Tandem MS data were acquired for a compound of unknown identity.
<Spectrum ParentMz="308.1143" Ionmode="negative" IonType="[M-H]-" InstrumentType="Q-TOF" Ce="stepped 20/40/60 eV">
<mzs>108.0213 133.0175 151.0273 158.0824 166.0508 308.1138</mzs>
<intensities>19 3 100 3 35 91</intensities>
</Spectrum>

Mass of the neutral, [M-H]- basis: 308.1143 + 1.0073 = 309.1216 Da
Accurate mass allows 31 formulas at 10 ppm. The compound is C15H19NO6 (+1.1 ppm, 7 rings plus double bonds).
How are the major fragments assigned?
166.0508 C8H8NO3-, loss of C7H10O3
158.0824 C7H12NO3-, loss of C8H6O3
151.0273 C7H5NO3-, loss of C8H13O3
108.0213 C6H4O2-, loss of C9H14NO4
Cleavage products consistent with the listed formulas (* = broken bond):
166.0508 *NC(=O)c1cc(OC)ccc1O
158.0824 *NCC1(C(=O)O)CCOCC1
151.0273 *NC(=O)c1cc(O*)ccc1O
108.0213 *Oc1ccc(O)c(*)c1
Assigned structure COc1ccc(O)c(C(=O)NCC2(C(=O)O)CCOCC2)c1; molecular formula C15H19NO6.
